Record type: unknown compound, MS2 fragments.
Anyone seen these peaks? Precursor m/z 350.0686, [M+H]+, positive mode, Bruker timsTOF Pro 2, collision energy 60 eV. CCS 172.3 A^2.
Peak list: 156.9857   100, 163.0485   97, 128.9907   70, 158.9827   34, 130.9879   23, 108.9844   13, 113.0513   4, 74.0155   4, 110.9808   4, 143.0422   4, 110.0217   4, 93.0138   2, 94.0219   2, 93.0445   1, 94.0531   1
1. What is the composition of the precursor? C14H13ClF4N3O+
2. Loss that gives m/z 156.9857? C7H10F3N3
3. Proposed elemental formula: C14H12ClF4N3O
4. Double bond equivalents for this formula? 8
5. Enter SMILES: CN(Cc1nccn1CC(F)(F)F)C(=O)c1ccc(Cl)cc1F
